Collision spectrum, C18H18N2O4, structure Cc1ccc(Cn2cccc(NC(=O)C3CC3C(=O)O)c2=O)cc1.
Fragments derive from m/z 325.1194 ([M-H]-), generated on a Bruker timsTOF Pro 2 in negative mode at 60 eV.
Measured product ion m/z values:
strong (>30%): 108.0334 135.0203
medium (5-30%): 107.0252
CCS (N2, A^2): 188.6
